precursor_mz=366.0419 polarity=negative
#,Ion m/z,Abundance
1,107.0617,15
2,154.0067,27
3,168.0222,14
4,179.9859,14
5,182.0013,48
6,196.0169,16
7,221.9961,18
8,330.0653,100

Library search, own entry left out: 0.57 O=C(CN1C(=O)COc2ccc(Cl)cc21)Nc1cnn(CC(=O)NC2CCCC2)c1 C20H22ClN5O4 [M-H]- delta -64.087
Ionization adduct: [M+Cl]-
Write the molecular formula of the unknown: C16H14ClN3O3
Which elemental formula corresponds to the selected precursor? C16H14Cl2N3O3-
Proposed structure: Cc1ccncc1NC(=O)CN1C(=O)COc2ccc(Cl)cc21
Which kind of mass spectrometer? Orbitrap ID-X, MSn scans merged into one pseudo-MS2
Which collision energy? merged NCE 15/20/40/60
